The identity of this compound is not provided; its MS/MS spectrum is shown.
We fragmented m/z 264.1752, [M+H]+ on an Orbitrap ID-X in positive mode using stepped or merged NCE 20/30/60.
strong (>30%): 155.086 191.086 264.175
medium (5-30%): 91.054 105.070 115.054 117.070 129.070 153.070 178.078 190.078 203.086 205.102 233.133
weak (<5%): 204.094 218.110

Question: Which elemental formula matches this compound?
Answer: C19H21N
Question: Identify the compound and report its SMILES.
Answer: CNCCCC1c2ccccc2C=Cc2ccccc21
Question: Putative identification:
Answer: protriptyline
